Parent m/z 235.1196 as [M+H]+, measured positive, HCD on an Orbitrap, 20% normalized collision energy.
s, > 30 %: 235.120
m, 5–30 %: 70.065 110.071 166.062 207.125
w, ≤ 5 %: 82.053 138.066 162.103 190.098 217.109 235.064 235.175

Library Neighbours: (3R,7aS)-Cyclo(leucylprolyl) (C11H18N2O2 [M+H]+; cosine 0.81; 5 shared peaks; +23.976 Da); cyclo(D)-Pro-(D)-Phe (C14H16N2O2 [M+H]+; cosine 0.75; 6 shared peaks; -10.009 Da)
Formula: C11H14N4O2
Diagnostic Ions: 110.071 = histidine immonium; 70.065 = pyrrolinium (proline/pyrrolidine immonium)
Smiles: O=C1NC(Cc2cnc[nH]2)C(=O)N2CCCC12
Name: Cyclo(his-pro)
